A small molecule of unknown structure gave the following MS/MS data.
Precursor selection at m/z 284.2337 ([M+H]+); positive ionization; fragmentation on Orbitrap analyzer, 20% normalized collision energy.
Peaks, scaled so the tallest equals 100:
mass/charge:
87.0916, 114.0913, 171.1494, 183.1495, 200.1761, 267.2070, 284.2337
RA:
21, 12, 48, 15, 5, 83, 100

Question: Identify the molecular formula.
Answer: C15H29N3O2
Question: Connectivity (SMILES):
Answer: CC(C)CC(=O)N1CCN(C(=O)CCCCCN)CC1
